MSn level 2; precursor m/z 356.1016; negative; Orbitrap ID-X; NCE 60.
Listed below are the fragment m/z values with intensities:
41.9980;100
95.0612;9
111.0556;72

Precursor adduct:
[M+HCOO]-
Molecule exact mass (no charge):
311.1037
Formulas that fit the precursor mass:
C13H18N3O4P (-0.3 ppm), C14H18ClN3O3 (-0.9 ppm), C12H14FN5O4 (+1.3 ppm), C13H10FN9 (-3.0 ppm), C15H13F4N3 (-3.7 ppm); 18 CHNOPSFCl formulas within 5 ppm
Candidate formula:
C14H18ClN3O3
Peak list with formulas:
95.0612 C5H7N2-; 41.9980 CNO-
What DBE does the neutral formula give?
7
Propose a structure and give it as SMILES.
CCOC(=O)N1CCN(C(=O)Nc2cccc(Cl)c2)CC1
Known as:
ethyl 4-[(3-chlorophenyl)carbamoyl]piperazine-1-carboxylate
